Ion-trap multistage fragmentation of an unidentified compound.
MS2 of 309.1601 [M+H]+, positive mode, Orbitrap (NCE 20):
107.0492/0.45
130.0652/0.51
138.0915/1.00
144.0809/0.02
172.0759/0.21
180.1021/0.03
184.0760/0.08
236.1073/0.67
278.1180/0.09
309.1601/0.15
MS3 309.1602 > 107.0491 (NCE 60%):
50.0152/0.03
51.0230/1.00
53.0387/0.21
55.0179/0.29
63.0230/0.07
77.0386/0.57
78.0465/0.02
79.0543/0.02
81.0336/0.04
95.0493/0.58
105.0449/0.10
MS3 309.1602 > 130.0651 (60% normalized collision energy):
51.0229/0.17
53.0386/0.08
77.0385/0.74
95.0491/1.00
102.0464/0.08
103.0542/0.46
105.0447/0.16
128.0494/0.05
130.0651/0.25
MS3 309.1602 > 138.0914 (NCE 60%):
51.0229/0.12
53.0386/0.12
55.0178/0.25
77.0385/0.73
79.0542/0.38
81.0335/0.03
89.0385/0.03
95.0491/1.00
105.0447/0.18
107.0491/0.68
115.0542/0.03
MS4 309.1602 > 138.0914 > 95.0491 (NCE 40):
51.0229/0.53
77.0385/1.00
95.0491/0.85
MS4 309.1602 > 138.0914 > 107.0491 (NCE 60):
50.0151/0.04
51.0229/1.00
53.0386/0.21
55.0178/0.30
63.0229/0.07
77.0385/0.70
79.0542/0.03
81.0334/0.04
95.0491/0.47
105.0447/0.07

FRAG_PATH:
C19H21N2O2+ -(C12H14N2O)-> C7H7O+
C19H21N2O2+ -(C10H13NO2)-> C9H8N+
C19H21N2O2+ -(C11H9NO)-> C8H12NO+ -(C2H5N)-> C6H7O+
C19H21N2O2+ -(C11H9NO)-> C8H12NO+ -(CH5N)-> C7H7O+
Q: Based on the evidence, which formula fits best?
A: C19H20N2O2
Q: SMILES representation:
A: c1(CCC(=O)N(C)Cc2cccc(O)c2)c[nH]c2ccccc12
